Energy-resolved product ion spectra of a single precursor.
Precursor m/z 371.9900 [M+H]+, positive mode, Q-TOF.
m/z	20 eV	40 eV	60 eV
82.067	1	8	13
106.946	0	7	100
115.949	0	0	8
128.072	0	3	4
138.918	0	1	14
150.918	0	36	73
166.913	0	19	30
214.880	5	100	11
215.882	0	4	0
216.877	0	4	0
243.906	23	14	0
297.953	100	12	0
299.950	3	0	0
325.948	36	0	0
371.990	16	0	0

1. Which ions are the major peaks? 325.948 C10H10Cl2NO3S2+; 297.953 C9H10Cl2NO2S2+; 243.906 C5H4Cl2NO2S2+; 214.880 C4HCl2O2S2+; 150.918 C4HCl2S+; 82.067 C5H8N+
2. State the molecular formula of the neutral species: C12H15Cl2NO4S2
3. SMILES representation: CCOC(=O)C1CCN(S(=O)(=O)c2cc(Cl)sc2Cl)CC1
4. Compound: ethyl 1-[(2,5-dichlorothiophen-3-yl)sulfonyl]piperidine-4-carboxylate
